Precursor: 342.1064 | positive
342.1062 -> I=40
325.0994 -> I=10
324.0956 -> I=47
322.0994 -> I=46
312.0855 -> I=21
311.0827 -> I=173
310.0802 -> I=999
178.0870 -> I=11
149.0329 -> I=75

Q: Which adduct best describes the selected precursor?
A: [M+H]+
Q: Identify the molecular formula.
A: C15H14F3N3O3
Q: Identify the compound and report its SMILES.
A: COC(=O)c1ccc(C)c(NC(=O)Cn2ccc(C(F)(F)F)n2)c1
Q: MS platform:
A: Bruker timsTOF Pro 2
Q: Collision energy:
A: 20 eV
Q: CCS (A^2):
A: 171.9
